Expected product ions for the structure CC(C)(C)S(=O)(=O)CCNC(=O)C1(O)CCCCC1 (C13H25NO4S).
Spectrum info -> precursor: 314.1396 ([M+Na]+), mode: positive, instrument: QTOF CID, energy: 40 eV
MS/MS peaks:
minor, <5%: 81.0704 [C6H9+],132.0091,121.0634 [C6H10NaO+],121.0755,231.1492,175.1055 [C8H17NOS+],77.0381,124.0757
moderate, 5-30%: 134.0613,176.1052,258.0801
major, >30%: 106.0662 [C7H8N+]
CCS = 175.8
